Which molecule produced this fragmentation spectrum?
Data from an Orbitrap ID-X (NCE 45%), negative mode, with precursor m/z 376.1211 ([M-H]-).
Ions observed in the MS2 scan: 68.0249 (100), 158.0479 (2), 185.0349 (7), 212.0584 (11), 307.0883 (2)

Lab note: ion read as [M-H]-, so M = 376.1211 + 1.0073 = 377.1284 Da.
Elemental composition C20H16FN5O2 (-1.1 ppm, RDBE 15), picked from 51 formulas within 5 ppm.
Peak-by-peak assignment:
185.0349 C10H5N2O2-, loss of C10H10FN3
68.0249 C2H2N3-, loss of C18H13FN2O2
Observed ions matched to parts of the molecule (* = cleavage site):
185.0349 *Oc1ccc(NC(*)=O)c2cnccc12
68.0249 *n1ccnn1
Conclusion: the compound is O=C(CCn1ccnn1)Nc1ccc(Oc2ccc(F)cc2)c2ccncc12, formula C20H16FN5O2.
